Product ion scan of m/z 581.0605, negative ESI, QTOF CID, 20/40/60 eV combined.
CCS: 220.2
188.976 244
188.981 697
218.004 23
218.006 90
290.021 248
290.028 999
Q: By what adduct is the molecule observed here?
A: [2M-H]-
Q: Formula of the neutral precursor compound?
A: C11H14ClNO4S
Q: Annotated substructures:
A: carboxylic acid, sulfonamide, benzene ring, aryl chloride
Q: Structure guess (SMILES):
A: Cc1ccc(Cl)cc1S(=O)(=O)N(C)C(C)C(=O)O
Q: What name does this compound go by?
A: (2S)-2-(N-methyl-5-chloro-2-methylbenzenesulfonamido)propanoic acid
